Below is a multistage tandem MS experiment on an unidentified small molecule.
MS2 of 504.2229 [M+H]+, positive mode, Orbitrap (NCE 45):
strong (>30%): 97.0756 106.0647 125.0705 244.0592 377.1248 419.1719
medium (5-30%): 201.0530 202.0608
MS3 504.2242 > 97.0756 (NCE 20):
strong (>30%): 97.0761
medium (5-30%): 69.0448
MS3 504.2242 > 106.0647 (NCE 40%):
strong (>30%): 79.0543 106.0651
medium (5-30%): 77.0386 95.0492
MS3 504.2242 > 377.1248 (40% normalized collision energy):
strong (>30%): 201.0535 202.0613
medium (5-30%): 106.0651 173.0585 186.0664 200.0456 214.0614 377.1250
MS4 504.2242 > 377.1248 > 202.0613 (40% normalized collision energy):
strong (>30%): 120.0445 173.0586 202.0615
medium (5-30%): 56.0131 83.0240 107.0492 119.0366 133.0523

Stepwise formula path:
C27H30N5O5+ -(C20H22N4O5)-> C7H8N+
Question: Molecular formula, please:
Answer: C27H29N5O5
Question: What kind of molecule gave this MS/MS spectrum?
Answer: Organooxygen compounds / Carbonyl compounds
Question: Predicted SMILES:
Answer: c1(NC(=O)COc2ccc(-c3nc4c([nH]3)c(=O)n(CCC)c(=O)n4CCC)cc2)ccc(C(C)=O)cc1
